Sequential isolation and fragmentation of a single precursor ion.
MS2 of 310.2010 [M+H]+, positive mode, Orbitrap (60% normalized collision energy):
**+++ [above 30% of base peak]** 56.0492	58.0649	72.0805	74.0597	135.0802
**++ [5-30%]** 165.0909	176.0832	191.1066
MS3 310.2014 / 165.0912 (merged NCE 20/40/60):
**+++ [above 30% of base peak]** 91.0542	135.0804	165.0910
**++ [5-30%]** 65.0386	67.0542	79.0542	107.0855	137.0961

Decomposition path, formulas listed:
C17H28NO4+, minus C7H15NO2 gives C10H13O2+
What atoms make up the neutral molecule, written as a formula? C17H27NO4. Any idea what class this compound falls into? Benzenoids > Phenol esters. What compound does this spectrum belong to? Metipranolol. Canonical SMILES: CC(=O)Oc1c(C)cc(OCC(O)CNC(C)C)c(C)c1C.
